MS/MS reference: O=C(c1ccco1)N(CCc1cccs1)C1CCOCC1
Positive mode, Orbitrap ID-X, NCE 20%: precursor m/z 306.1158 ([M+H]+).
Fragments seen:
```text
85.0647 / 11%
111.0263 / 65%
112.0392 / 100%
123.0263 / 12%
126.0549 / 16%
196.0969 / 15%
222.0585 / 68%
306.1161 / 11%
```
